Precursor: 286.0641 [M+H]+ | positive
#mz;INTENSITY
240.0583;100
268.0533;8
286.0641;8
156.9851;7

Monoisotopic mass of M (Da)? 285.0568
Possible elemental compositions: C13H13ClFNO3 (+0.1 ppm), C10H14ClF2NO4 (-3.9 ppm), C16H12ClNO2 (+4.1 ppm), C8H17Cl2N5S (-4.7 ppm); 20 CHNOPSFCl formulas within 5 ppm
Formula: C13H13ClFNO3
Assigned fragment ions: 268.0533 C13H12ClFNO2+, 240.0583 C12H12ClFNO+, 156.9851 C7H3ClFO+
List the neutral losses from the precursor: H2O (water) to 268.0533; CH2O2 (formic acid (or H2O + CO)) to 240.0583
Ring/double-bond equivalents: 7
Best-matching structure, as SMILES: N(C(=O)c1cc(Cl)ccc1F)C1(C(=O)O)CCCC1
MS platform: Orbitrap ID-X
Collision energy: NCE 15
